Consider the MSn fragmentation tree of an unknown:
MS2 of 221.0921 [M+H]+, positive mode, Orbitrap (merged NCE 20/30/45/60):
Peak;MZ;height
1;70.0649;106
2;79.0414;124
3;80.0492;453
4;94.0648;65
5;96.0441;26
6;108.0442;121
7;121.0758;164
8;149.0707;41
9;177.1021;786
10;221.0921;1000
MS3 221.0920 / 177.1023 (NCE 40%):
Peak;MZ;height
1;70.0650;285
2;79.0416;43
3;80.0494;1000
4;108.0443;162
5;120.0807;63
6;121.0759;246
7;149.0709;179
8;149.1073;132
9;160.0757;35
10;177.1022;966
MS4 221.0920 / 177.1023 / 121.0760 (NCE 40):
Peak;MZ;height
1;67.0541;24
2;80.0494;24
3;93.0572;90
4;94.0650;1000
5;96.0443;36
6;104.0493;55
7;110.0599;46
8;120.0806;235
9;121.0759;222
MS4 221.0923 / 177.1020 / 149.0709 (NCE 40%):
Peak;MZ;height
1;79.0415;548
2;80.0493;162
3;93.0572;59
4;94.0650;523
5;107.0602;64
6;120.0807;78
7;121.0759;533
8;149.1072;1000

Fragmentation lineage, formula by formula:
C11H13N2O3+, minus CO2 gives C10H13N2O+, minus C3H4O gives C7H9N2+
C11H13N2O3+, minus CO2 gives C10H13N2O+, minus C2H4 gives C8H9N2O+
Formula: C11H12N2O3
Smiles: O=C(O)C1CCCN1C(=O)c1ccncc1
Name: 1-(pyridine-4-carbonyl)pyrrolidine-2-carboxylic acid
